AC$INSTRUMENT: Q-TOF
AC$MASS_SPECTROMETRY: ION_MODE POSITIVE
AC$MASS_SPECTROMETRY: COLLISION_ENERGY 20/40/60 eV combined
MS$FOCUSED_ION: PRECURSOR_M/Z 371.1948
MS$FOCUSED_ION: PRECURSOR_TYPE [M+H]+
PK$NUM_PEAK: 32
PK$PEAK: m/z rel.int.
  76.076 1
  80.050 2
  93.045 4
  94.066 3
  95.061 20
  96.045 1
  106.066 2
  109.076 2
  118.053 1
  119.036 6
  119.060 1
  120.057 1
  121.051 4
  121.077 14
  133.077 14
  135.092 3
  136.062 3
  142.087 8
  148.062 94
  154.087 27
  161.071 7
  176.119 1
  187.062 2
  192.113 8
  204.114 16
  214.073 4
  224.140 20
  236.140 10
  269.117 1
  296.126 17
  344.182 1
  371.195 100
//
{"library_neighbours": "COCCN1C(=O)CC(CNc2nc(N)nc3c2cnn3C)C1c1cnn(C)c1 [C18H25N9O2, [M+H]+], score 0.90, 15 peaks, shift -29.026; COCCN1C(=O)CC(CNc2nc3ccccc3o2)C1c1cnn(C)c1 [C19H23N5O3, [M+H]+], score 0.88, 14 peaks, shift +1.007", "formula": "C17H22N8O2", "smiles": "COCCN1C(=O)CC(CNc2ncnc3[nH]ncc23)C1c1cnn(C)c1"}
